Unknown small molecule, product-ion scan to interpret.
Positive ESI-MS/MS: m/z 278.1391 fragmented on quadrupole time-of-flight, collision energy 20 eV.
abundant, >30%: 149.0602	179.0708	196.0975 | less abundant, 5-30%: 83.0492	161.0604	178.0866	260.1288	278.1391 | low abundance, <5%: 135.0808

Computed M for [M+H]+: 278.1391 - 1.0073 = 277.1318
For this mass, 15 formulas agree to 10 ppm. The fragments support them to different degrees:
C8H19N7O2S -1.0 ppm, 90%
C15H19NO4 +1.5 ppm, 100%
C9H20N5O3P +5.2 ppm, 87%
C8H16FN7O3 +7.1 ppm, 96%
The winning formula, C15H19NO4, shows a +1.5 ppm deviation and RDBE 7.
Product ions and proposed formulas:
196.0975 C10H14NO3+, loss of C5H6O
179.0708 C10H11O3+, loss of C5H9NO
178.0866 C10H12NO2+, loss of C5H8O2
161.0604 C10H9O2+, loss of C5H11NO2
149.0602 C9H9O2+, loss of C6H11NO2
Structural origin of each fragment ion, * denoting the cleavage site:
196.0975 *NCCc1ccc(C(=O)O)cc1OC
179.0708 *CCc1ccc(C(=O)O)cc1OC
161.0604 *CCc1ccc(C(*)=O)cc1OC
Solution: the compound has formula C15H19NO4 and SMILES COc1cc(C(=O)O)ccc1CCNC(=O)C1CCC1.
